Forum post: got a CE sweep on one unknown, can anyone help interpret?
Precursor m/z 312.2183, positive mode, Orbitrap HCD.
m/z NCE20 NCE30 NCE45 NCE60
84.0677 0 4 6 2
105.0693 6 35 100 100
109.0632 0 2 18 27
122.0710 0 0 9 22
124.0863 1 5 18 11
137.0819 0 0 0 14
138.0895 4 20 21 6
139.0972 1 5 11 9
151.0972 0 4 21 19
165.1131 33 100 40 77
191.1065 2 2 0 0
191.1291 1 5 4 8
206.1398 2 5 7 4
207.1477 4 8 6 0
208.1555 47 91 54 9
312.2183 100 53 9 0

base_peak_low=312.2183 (C18H26N5+); base_peak_high=105.0693 (C8H9+)
adduct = [M+H]+
fragments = 208.1555 C10H18N5+; 165.1131 C8H13N4+; 151.0972 C7H11N4+; 139.0972 C6H11N4+; 138.0895 C6H10N4+; 137.0819 C6H9N4+; 124.0863 C6H10N3+; 122.0710 C6H8N3+
formula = C18H25N5
smiles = CC(c1ccccc1)N1CCN(c2ccc(N(C)C)nn2)CC1
